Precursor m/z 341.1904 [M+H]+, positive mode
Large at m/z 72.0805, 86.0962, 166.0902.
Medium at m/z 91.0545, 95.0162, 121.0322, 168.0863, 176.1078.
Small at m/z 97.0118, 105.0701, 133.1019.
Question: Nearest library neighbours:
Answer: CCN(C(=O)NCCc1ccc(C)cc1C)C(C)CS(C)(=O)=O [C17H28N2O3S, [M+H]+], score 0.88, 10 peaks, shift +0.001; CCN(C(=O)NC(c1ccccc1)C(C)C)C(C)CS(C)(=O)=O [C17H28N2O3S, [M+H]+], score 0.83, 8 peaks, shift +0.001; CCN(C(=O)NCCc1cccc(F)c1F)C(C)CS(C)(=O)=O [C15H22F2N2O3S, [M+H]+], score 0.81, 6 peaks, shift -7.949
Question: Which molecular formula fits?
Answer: C17H28N2O3S
Question: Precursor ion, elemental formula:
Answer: C17H29N2O3S+
Question: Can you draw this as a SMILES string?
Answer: S(C)(=O)(=O)CC(C)N(CC)C(=O)NCC(C)(C)c1ccccc1
Question: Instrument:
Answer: Bruker timsTOF Pro 2
Question: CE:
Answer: 40 eV
Question: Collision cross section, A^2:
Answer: 176.2
